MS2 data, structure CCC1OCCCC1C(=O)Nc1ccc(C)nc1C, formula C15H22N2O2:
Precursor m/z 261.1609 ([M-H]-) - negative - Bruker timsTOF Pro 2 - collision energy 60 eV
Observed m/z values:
strong (>30%): 121.078 [C7H9N2-]
medium (5-30%): 94.067 [C6H8N-] 183.093 [C12H11N2-] 147.055 [C8H7N2O-]
weak (<5%): 115.027 104.038 [C6H4N2-] 144.067
CCS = 167.8
